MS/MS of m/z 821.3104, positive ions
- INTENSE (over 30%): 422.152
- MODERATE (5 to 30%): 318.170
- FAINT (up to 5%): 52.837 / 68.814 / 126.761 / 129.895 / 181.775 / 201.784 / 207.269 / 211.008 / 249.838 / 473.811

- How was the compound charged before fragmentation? [2M+Na]+
- So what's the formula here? C21H25N3O3S
- Connectivity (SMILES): CCN(CC)S(=O)(=O)c1ccc(C(C)NC(=O)c2cc3ccccc3[nH]2)cc1
- Identified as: N-{1-[4-(diethylsulfamoyl)phenyl]ethyl}-1H-indole-2-carboxamide
- Instrument: Bruker timsTOF Pro 2
- CE: stepped 20/40/60 eV
- Collision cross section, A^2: 279.8
